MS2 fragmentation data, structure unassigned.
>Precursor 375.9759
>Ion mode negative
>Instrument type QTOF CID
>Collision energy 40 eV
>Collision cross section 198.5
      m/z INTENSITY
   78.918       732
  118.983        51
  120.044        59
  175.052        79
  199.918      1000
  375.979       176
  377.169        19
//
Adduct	[M-H]-
Formula	C15H12BrN3O2S
Smiles	c1cc(CNC(=O)c2cc3cc(Br)sc3[nH]2)ccc1C(N)=O
